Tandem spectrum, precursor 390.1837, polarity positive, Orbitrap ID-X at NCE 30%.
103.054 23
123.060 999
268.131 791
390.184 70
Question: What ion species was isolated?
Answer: [M+H]+
Question: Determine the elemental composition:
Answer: C21H20FN7
Question: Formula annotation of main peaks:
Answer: 268.131 C13H14N7+; 123.060 C8H8F+
Question: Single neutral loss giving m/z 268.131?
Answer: C8H7F
Question: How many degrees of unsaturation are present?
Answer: 15
Question: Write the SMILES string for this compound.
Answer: CC(Nc1cc(-c2cnn(C)c2)cc(Nc2cnccn2)n1)c1ccc(F)cc1
Question: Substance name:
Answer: ilginatinib
